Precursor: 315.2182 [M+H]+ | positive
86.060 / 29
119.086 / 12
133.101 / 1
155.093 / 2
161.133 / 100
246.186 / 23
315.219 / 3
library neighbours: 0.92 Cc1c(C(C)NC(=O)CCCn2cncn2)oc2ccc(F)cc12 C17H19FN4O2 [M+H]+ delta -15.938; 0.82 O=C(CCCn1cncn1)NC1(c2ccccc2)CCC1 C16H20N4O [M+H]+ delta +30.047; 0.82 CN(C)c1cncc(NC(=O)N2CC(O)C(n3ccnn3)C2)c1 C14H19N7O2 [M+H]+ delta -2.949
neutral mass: 314.2107
candidate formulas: C18H26N4O (+0.8 ppm), C16H31N2O2P (-4.4 ppm), C12H28F2N4O3 (-6.4 ppm), C18H31FOS (+9.4 ppm); 15 CHNOPSFCl formulas within 10 ppm
formula: C18H26N4O
precursor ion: C18H27N4O+
fragments: 246.186 C16H24NO+, 161.133 C12H17+, 86.060 C4H8NO+
smiles: CCc1ccc(C(NC(=O)CCCn2cncn2)C(C)C)cc1
instrument: Bruker timsTOF Pro 2
collision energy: 20 eV
ccs: 172.5
